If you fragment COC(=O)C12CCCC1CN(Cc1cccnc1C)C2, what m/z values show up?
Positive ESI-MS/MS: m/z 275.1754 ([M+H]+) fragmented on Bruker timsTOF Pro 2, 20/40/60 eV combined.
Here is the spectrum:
30-100%	106.066 / 275.176
5-30%	77.039 / 79.055 / 108.081 / 168.103 / 243.150
